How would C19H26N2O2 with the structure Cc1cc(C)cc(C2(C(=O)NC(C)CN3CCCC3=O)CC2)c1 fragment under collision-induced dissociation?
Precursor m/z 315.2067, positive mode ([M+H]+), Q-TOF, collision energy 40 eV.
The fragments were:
> 30 %: 145.1017 | 5–30 %: 105.0701	117.0702	126.0916	130.0780 | ≤ 5 %: 91.0542	115.0546	125.1075	128.0623	129.0701	143.0860
Collision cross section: 181.4
